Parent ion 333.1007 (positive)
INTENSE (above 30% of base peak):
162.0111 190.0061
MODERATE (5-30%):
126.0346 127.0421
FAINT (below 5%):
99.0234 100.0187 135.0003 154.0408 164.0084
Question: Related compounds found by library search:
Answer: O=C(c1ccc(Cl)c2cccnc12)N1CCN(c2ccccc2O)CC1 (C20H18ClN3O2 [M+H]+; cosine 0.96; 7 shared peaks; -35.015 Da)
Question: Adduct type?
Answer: [M+H]+
Question: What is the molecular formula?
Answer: C17H17ClN2O3
Question: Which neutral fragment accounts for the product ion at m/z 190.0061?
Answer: C7H13NO2
Question: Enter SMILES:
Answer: CC1(C(=O)O)CCCN(C(=O)c2ccc(Cl)c3cccnc23)C1
Question: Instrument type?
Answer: Bruker timsTOF Pro 2
Question: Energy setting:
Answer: 60 eV
Question: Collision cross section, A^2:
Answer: 171.6
